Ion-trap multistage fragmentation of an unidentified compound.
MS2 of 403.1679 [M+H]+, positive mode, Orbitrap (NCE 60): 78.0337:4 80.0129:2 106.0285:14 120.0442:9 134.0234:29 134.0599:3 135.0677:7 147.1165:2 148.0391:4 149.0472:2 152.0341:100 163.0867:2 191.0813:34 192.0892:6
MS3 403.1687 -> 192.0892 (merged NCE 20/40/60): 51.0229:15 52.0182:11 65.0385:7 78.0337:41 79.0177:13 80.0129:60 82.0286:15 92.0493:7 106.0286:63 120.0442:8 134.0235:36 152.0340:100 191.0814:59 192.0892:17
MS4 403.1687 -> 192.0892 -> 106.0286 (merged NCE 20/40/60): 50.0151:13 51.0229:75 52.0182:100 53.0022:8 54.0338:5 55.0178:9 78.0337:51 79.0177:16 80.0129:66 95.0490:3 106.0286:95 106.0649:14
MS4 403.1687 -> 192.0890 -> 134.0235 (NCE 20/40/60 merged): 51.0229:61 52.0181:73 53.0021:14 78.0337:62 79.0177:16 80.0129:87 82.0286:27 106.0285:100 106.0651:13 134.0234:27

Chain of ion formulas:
C21H27N2O4S+ -(C11H15O2S)-> C10H12N2O2+ -(C4H8NO)-> C6H4NO+
C21H27N2O4S+ -(C11H15O2S)-> C10H12N2O2+ -(C3H8N)-> C7H4NO2+
Question: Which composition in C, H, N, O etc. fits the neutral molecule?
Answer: C21H26N2O4S
Question: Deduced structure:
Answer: Cc1c(C)c(C)c(S(=O)(=O)Nc2ccc3c(c2)C(=O)N(C)CCO3)c(C)c1C
